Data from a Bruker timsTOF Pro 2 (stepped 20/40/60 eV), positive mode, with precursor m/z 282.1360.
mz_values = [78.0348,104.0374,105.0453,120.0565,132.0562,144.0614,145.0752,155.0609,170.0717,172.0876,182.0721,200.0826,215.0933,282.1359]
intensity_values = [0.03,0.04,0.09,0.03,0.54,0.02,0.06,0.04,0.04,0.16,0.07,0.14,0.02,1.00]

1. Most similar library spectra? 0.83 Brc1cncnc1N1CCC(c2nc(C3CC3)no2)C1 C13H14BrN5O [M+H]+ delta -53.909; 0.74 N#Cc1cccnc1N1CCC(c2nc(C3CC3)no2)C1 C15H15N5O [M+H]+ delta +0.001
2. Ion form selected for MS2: [M+H]+
3. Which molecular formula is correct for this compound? C15H15N5O
4. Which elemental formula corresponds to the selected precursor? C15H16N5O+
5. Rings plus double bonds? 11
6. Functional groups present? nitrile, pyridine, pyrrolidine
7. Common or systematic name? 4-[3-(3-cyclopropyl-1,2,4-oxadiazol-5-yl)pyrrolidin-1-yl]pyridine-3-carbonitrile
8. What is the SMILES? N#Cc1cnccc1N1CCC(c2nc(C3CC3)no2)C1
